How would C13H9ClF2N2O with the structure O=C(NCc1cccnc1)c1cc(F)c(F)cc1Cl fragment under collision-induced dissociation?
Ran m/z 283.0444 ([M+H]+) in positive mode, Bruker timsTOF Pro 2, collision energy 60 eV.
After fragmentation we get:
S [over 30%]:
174.9800 146.9812 [C6H2ClF2+]
M [5 to 30%]:
112.0124 [C6H2F2+] 96.9842 93.0575 [C6H7N+] 92.0497 [C6H6N+]
